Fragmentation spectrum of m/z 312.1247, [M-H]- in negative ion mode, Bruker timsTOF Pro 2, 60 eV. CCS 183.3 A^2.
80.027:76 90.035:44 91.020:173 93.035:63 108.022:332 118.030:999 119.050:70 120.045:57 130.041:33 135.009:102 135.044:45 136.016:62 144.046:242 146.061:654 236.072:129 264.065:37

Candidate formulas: C10H21ClFN5O3 (+0.9 ppm), C12H25Cl2N3O2 (-1.3 ppm), C18H19NO4 (+1.8 ppm), C13H25F2NOS2 (-8.3 ppm); 37 CHNOPSFCl formulas within 10 ppm. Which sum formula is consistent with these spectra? C18H19NO4. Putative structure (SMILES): COc1ccc(C2(NC(=O)c3ccc(OC)cc3O)CC2)cc1.
